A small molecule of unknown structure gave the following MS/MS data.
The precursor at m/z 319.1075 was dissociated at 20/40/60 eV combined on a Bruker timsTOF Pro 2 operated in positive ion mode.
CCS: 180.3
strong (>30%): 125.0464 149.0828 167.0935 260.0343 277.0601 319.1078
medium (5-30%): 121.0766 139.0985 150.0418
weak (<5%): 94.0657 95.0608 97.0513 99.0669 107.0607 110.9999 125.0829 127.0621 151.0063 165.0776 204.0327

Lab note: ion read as [M+H]+, so M = 319.1075 - 1.0073 = 318.1002 Da.
Taking C14H15ClN6O from the 71 candidates at 10 ppm (+2.0 ppm error, RDBE 10).
Subformula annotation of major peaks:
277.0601 C11H10ClN6O+, loss of propene (C3H6)
260.0343 C11H7ClN5O+, loss of C3H9N
150.0418 C5H4N5O+, loss of C9H12ClN
139.0985 C6H11N4+, loss of C8H5ClN2O
Parts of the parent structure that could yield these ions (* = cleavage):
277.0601 *Nc1n[nH]c(N)c1-c1nc(-c2ccc(Cl)cc2)no1
260.0343 *c1n[nH]c(N)c1-c1nc(-c2ccc(Cl)cc2)no1
150.0418 *c1noc(-c2c(*)n[nH]c2N)n1
139.0985 *c1c(NC(C)C)n[nH]c1N
What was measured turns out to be c1(-c2noc(-c3c(NC(C)C)n[nH]c3N)n2)ccc(Cl)cc1, i.e. C14H15ClN6O.
